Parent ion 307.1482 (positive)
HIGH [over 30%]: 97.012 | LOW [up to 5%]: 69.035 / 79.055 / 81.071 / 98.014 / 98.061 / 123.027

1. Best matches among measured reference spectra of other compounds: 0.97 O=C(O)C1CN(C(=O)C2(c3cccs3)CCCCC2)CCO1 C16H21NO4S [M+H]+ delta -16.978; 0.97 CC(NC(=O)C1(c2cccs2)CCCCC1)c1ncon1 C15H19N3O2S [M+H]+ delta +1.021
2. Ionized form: [M+H]+
3. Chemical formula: C16H22N2O2S
4. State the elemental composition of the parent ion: C16H23N2O2S+
5. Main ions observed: 123.027 C7H7S+, 97.012 C5H5S+, 81.071 C6H9+, 69.035 C4H5O+
6. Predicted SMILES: O=C(CNC(=O)C1CC1)NCC1(c2cccs2)CCCC1
7. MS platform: Bruker timsTOF Pro 2
8. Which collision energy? 60 eV
9. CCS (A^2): 175.3
